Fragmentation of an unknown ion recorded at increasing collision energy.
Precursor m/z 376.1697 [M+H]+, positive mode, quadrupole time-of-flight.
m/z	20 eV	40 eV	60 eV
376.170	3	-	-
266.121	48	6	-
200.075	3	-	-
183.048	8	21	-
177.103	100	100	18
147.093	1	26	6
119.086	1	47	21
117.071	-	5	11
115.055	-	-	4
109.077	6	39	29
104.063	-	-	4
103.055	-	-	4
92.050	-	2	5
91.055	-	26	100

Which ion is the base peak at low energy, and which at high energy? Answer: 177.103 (C10H13N2O+) and 91.055 (C7H7+), respectively.
Dominant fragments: 266.121 C14H20NO2S+; 183.048 C9H11O2S+; 177.103 C10H13N2O+; 147.093 C9H11N2+; 119.086 C9H11+; 117.071 C9H9+; 109.077 C6H9N2+; 91.055 C7H7+
Which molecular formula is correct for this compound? C19H25N3O3S
Enter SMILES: CCCc1ccc(S(=O)(=O)NC2(c3noc(C4CC4)n3)CCCC2)cc1
